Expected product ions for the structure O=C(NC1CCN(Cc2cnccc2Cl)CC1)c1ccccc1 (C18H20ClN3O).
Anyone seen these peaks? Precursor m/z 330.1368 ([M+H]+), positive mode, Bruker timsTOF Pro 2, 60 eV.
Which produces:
STRONG (30-100%): 126.011 / 105.034 / 77.039. MEDIUM (5-30%): 99.000 / 93.057 / 92.050 / 90.034.
